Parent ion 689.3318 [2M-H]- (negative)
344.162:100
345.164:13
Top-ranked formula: C18H23N3O4
Precursor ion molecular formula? C36H45N6O8-
Note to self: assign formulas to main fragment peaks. 344.162 C18H22N3O4-
Which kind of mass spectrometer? Bruker timsTOF Pro 2
Collision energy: 20 eV
Collision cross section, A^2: 269.6
